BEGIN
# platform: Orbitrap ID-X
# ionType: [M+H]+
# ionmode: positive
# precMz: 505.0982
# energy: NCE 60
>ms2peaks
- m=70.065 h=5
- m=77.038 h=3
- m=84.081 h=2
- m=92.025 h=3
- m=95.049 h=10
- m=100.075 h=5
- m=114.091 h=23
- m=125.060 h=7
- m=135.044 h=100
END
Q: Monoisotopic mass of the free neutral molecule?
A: 504.0910
Q: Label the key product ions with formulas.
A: 135.044 C8H7O2+, 114.091 C6H12NO+, 100.075 C5H10NO+, 95.049 C6H7O+, 92.025 C6H4O+, 77.038 C6H5+, 70.065 C4H8N+
Q: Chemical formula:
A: C23H25IN2O3
Q: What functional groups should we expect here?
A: ketone, methoxy, tertiary amine, benzene ring, indole, morpholine
Q: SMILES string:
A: COc1ccc(C(=O)c2c(C)n(CCN3CCOCC3)c3cc(I)ccc23)cc1
